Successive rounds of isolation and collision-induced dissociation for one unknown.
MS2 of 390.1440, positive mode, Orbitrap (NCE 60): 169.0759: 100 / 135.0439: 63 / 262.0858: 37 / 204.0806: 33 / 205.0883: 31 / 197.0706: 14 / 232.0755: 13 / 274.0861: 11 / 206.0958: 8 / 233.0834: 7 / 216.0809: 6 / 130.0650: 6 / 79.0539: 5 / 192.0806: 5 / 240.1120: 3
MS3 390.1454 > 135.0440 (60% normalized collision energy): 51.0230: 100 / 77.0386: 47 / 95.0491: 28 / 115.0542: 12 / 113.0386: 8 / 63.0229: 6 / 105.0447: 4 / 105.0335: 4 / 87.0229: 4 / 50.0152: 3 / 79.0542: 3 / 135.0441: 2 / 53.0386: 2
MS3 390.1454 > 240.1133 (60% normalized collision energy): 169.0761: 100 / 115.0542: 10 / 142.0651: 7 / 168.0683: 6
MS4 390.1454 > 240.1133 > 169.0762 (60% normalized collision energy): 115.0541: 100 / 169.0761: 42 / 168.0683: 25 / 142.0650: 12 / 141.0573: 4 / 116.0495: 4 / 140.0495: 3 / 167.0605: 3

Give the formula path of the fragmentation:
C22H20N3O4+ -(C14H13N3O2)-> C8H7O2+
C22H20N3O4+ -(C8H6O3)-> C14H14N3O+ -(C3H5NO)-> C11H9N2+
Question: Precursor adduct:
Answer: [M+H]+
Question: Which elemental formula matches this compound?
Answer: C22H19N3O4
Question: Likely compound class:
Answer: Pyridoindoles
Question: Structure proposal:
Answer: CN1CC(=O)N2C(Cc3c([nH]c4ccccc34)C2c2ccc3c(c2)OCO3)C1=O
Question: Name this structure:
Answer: Tadalafil
